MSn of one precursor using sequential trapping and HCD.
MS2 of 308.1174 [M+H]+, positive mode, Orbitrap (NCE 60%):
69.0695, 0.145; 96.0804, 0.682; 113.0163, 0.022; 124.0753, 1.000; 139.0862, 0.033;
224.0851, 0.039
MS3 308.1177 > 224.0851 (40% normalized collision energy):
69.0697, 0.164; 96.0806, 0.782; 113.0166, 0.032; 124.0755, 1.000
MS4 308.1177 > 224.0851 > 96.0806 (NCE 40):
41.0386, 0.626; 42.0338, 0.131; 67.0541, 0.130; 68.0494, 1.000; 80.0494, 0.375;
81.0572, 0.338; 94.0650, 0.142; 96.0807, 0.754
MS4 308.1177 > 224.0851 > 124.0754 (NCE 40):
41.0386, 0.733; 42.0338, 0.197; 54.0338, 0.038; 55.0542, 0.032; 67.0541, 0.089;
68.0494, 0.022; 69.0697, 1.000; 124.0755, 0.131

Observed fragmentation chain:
C13H18N5O2S+ -(C3H4N2O)-> C10H14N3OS+ -(C4H4N2OS)-> C6H10N+
C13H18N5O2S+ -(C3H4N2O)-> C10H14N3OS+ -(C3H4N2S)-> C7H10NO+
What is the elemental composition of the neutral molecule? C13H17N5O2S
Inferred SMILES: Cc1noc(C2CCCCN2CC(=O)Nc2nccs2)n1
